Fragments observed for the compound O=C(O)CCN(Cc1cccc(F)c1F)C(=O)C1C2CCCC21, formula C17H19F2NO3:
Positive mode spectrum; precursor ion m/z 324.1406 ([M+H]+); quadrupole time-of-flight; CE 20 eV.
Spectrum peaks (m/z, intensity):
79.0549 22
81.0706 76 C6H9+
109.0655 999
156.0626 130 C8H8F2N+
198.0733 77 C10H10F2NO+
216.0835 934 C10H12F2NO2+
306.1307 95 C17H18F2NO2+
324.1410 118 C17H20F2NO3+
